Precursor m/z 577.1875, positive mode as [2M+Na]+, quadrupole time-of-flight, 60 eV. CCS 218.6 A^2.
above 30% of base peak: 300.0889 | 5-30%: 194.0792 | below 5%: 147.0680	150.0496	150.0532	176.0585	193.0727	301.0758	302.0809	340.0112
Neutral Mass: 277.0984
Formula: C11H19NO5S
Fragments: 194.0792 C8H13NNaO3+; 150.0532 C6H9NNaO2+
Smiles: CC(C)S(=O)(=O)CC(=O)N1CCCC(C(=O)O)C1
